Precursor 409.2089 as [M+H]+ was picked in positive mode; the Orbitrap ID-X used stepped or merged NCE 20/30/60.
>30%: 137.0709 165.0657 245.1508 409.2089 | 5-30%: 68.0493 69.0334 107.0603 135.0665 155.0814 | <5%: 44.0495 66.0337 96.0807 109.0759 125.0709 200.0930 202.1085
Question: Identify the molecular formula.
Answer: C20H24N8O2
Question: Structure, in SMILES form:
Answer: Cc1ncn(CC(=O)N2CC3CN(c4ncnc5c4ncn5C)CC3C2)c(=O)c1C
